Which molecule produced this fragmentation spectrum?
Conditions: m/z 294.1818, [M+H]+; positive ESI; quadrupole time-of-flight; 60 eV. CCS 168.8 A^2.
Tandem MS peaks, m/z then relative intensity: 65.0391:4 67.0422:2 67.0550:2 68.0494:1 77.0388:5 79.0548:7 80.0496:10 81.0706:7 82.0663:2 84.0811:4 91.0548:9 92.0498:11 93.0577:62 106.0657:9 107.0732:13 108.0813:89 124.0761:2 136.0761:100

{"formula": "C15H23N3O3", "smiles": "COCCN(C(=O)NCc1c(C)cc(C)[nH]c1=O)C1CC1"}
